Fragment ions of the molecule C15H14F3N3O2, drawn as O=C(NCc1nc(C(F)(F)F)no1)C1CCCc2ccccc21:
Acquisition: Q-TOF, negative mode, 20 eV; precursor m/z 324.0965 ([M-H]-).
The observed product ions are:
**30-100%** 98.013 324.097 [C15H13F3N3O2-]
**5-30%** 71.026 [C2H3N2O-] 146.017 [C4H2F2N3O-] 229.098
**0-5%** 166.023 [C4H3F3N3O-] 202.087 304.090 [C15H12F2N3O2-]
CCS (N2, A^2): 172.8
